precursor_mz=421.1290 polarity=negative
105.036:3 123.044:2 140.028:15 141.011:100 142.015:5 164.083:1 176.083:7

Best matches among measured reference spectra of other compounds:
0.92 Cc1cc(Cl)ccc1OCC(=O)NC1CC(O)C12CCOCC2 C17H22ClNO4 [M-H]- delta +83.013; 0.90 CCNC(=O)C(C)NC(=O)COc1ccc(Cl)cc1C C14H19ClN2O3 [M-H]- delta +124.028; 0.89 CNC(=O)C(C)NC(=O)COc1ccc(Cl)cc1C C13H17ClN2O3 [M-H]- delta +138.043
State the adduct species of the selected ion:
[M+HCOO]-
Anyone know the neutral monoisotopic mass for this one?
376.1302
Molecular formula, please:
C18H21ClN4O3
Inferred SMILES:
Cc1cc(Cl)ccc1OCC(=O)NCC1CCn2ncc(C(N)=O)c2C1
Which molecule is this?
5-{[2-(4-chloro-2-methylphenoxy)acetamido]methyl}-4H,5H,6H,7H-pyrazolo[1,5-a]pyridine-3-carboxamide
Instrument:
Bruker timsTOF Pro 2
Which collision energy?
60 eV
Collision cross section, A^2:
195.6
